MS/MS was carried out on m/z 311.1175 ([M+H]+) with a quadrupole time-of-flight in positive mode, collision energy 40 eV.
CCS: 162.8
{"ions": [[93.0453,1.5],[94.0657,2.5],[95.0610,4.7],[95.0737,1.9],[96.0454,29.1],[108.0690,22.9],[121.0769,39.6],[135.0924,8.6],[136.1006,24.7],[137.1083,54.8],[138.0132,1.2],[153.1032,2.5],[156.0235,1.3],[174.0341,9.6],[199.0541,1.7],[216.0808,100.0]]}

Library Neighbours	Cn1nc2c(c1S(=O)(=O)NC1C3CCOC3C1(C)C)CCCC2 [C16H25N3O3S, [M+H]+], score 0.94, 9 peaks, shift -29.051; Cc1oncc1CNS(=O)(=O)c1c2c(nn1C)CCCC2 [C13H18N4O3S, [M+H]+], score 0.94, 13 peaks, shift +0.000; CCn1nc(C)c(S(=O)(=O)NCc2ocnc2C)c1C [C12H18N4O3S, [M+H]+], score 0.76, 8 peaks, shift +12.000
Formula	C13H18N4O3S
Name	2-methyl-N-[(4-methyl-1,3-oxazol-5-yl)methyl]-4,5,6,7-tetrahydro-2H-indazole-3-sulfonamide
Smiles	Cc1ncoc1CNS(=O)(=O)c1c2c(nn1C)CCCC2
